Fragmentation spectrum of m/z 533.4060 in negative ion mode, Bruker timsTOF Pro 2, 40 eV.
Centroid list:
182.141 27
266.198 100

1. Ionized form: [2M-H]-
2. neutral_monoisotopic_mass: 267.2059
3. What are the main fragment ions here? 266.198 C13H24N5O-; 182.141 C8H16N5-
4. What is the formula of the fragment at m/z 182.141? C8H16N5-
5. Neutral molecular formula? C13H25N5O
6. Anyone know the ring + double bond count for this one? 4
7. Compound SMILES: CC(C)CC(=O)N(CCc1nn[nH]n1)CC(C)(C)C
